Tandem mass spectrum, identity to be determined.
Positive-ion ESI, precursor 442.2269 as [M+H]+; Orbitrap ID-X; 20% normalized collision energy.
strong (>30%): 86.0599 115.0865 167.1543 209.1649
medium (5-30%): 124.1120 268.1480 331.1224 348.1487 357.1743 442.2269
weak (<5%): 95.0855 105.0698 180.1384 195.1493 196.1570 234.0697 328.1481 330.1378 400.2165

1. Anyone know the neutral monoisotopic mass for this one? 441.2198
2. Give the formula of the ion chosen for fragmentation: C23H32N5O2S+
3. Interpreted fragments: 331.1224 C16H19N4O2S+; 209.1649 C12H21N2O+; 167.1543 C10H19N2+; 115.0865 C5H11N2O+; 86.0599 C4H8NO+
4. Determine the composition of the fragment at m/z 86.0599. C4H8NO+
5. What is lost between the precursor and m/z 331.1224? C7H13N
6. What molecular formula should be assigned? C23H31N5O2S
7. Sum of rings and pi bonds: 11
8. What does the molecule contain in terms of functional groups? amide, tertiary amine, benzene ring, piperazine
9. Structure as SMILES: CC(=O)N1CCN(Cc2nnc(C(=O)NCc3ccc(C)cc3)s2)CC12CCCCC2
